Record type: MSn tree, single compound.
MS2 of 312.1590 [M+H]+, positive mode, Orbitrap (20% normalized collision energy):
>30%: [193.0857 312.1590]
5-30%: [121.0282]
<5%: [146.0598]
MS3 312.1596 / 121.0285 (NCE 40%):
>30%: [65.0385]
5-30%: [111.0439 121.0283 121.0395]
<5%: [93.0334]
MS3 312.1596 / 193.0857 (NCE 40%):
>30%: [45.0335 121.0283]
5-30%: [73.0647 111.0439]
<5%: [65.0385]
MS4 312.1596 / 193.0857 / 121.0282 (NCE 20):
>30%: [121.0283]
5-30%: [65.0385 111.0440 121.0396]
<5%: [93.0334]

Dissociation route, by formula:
C19H22NO3+, minus C12H17NO gives C7H5O2+
C19H22NO3+, minus C8H9N gives C11H13O3+, minus C4H8O gives C7H5O2+
Question: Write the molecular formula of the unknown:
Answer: C19H21NO3
Question: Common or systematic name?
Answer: 1-[4-(2-ethoxyethoxy)benzoyl]indoline
Question: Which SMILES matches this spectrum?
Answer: CCOCCOc1ccc(C(=O)N2CCc3ccccc32)cc1
